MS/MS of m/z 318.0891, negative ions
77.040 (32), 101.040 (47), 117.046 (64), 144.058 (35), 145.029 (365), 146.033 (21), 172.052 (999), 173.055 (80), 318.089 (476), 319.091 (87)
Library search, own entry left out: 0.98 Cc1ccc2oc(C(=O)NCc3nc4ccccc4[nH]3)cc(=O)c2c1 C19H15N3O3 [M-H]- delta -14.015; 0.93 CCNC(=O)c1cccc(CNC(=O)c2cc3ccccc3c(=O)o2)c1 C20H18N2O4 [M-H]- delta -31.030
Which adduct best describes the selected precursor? [M-H]-
Formulas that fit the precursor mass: C11H13N9OS (0.0 ppm), C18H13N3O3 (+2.1 ppm), C13H19FNO5P (-6.6 ppm); 62 CHNOPSFCl formulas within 10 ppm
Which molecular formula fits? C18H13N3O3
Can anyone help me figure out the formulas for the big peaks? 172.052 C9H6N3O-, 145.029 C9H5O2-, 117.046 C7H5N2-
In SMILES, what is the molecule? O=C(NCc1nc2ccccc2[nH]1)c1cc(=O)c2ccccc2o1
Instrument: Bruker timsTOF Pro 2
Energy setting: 20/40/60 eV combined
Collision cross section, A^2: 177.3
